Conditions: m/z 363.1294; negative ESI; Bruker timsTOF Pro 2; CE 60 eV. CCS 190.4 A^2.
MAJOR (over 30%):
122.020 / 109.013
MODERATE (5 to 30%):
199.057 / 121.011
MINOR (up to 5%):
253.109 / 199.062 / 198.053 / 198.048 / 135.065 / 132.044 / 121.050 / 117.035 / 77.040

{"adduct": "[M-H]-", "formula": "C20H20N4OS", "smiles": "O=C(NCc1nnc2n1CCC2)C(Sc1ccccc1)c1ccccc1"}
